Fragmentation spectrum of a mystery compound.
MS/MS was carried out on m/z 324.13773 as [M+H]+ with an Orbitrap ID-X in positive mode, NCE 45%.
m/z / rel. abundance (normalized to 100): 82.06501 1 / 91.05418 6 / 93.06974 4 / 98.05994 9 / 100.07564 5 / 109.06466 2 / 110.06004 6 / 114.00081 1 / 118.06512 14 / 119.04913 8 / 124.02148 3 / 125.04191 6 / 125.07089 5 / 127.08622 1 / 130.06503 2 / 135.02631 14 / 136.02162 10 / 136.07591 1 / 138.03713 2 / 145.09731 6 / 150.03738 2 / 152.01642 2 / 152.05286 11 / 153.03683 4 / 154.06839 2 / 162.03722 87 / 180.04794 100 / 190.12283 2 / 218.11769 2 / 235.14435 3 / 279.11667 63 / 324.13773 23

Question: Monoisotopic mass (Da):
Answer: 323.1304
Question: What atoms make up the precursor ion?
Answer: C15H22N3O3S+
Question: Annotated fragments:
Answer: 279.11667 C14H19N2O2S+, 180.04794 C9H10NOS+, 162.03722 C9H8NS+
Question: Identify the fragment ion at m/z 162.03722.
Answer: C9H8NS+
Question: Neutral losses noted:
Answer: CH3NO (formamide (or NH3 + CO)) to 279.11667
Question: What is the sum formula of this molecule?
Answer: C15H21N3O3S
Question: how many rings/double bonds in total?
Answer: 7
Question: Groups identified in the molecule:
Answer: amide; alcohol; piperidine; thiazole
Question: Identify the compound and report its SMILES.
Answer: C1(O)(C(N)=O)CCN(C(=O)c2scnc2C2CCCC2)CC1
